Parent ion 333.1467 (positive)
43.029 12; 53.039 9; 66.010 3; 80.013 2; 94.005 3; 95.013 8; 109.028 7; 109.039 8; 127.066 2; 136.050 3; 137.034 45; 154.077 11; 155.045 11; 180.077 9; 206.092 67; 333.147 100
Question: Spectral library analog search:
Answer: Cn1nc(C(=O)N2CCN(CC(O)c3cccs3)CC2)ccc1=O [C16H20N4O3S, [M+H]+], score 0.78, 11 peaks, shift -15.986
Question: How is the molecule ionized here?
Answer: [M+H]+
Question: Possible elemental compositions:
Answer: C15H25FN2OS2 (+0.6 ppm), C15H17FN6O2 (-0.8 ppm), C12H21ClF4N4 (+1.0 ppm), C12H26F2N2O2S2 (-2.9 ppm), C20H22F2S (-4.8 ppm); 31 CHNOPSFCl formulas within 5 ppm
Question: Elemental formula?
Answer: C15H17FN6O2
Question: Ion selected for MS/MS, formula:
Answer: C15H18FN6O2+
Question: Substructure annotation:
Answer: amide; piperazine; pyrimidine; aryl fluoride
Question: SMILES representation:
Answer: Cc1ncnc(N2CCN(C(=O)c3ccc(=O)n(C)n3)CC2)c1F
Question: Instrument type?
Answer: Orbitrap ID-X, MSn scans merged into one pseudo-MS2
Question: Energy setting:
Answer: NCE 20/40/45/60 merged
